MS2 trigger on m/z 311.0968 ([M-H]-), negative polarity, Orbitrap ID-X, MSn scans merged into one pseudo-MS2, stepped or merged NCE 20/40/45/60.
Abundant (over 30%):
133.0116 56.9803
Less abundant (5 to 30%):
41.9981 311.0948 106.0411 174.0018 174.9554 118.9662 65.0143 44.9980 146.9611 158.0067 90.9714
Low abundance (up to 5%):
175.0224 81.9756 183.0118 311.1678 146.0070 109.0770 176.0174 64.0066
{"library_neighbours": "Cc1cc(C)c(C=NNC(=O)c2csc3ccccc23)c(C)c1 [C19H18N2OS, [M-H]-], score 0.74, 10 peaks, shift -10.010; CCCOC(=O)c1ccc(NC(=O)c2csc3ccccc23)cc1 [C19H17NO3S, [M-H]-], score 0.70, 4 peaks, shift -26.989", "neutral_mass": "312.1045", "formula": "C16H16N4OS", "precursor_ion": "C16H15N4OS-", "fragments": "133.0116 C8H5S-; 106.0411 C5H4N3-; 41.9981 CNO-", "rdbe": "11", "smiles": "CCn1ncc(C=NNC(=O)c2csc3ccccc23)c1C"}
